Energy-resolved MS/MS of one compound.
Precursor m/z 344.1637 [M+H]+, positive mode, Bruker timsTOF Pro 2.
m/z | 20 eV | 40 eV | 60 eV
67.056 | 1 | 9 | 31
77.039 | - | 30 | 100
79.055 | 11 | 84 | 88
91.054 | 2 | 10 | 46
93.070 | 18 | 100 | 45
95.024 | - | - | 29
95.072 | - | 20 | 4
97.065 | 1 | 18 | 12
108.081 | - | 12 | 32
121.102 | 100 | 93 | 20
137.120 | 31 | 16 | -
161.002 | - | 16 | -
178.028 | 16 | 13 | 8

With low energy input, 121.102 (C9H13+) is the prominent product ion; with high energy input, 77.039 (C6H5+) is.
{"formula": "C15H25N3O4S", "smiles": "CCOC1CC(NS(=O)(=O)c2c(N)noc2C)C12CCCCC2", "name": "3-amino-N-{3-ethoxyspiro[3.5]nonan-1-yl}-5-methyl-1,2-oxazole-4-sulfonamide"}
